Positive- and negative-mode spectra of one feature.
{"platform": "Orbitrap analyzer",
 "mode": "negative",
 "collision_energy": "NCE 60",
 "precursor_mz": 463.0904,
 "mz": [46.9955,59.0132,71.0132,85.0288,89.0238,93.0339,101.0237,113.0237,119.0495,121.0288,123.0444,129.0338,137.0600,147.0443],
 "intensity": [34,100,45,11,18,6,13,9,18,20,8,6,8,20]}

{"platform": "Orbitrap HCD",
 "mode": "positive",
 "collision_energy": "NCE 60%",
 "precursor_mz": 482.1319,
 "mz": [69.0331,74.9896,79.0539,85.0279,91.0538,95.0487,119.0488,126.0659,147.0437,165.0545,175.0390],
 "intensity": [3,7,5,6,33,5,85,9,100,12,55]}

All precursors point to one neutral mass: 464.0977 from 463.0904 as [M-H]-, 464.0981 from 482.1319 as [M+NH4]+.
{"formula": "C18H24O12S", "fragments": "from the [M-H]- precursor, 147.0443 C9H7O2-, 121.0288 C7H5O2-, 71.0132 C3H3O2-, 59.0132 C2H3O2-, 46.9955 CH3S-", "class": "Prenol lipids", "smiles": "CSC(=O)OCC1=CC(O)C2C(C(=O)O)=COC(OC3OC(CO)C(O)C(O)C3O)C12", "name": "paederosidic acid"}
